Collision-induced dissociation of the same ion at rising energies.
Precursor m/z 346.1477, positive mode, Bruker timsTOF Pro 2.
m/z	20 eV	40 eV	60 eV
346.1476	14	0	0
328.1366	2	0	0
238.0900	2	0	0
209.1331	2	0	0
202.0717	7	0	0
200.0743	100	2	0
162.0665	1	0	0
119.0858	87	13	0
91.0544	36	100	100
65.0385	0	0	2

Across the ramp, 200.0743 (C9H14NO2S+) is the base peak at the low end and 91.0544 (C7H7+) at the high end.
1. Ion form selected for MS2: [M+H]+
2. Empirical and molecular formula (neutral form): C19H23NO3S
3. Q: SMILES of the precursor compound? CCC(C(=O)NCCS(=O)(=O)Cc1ccccc1)c1ccccc1
